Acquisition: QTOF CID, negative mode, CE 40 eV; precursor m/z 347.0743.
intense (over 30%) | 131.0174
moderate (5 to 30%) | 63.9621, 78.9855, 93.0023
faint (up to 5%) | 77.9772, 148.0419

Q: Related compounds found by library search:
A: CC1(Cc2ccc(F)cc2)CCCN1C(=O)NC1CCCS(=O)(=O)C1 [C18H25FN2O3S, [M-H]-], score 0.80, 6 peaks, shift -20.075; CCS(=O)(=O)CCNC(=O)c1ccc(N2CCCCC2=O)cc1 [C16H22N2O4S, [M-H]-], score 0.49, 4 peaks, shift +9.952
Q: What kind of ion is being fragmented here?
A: [M+HCOO]-
Q: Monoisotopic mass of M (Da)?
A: 302.0759
Q: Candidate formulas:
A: C12H18N2O3S2 (+0.7 ppm), C8H18N2O8S (-7.6 ppm), C23H10O (+9.7 ppm), C10H17F2O6P (+10.0 ppm); 62 CHNOPSFCl formulas within 10 ppm
Q: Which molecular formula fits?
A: C12H18N2O3S2
Q: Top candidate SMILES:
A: O=C(NCCc1cccs1)NC1CCCS(=O)(=O)C1
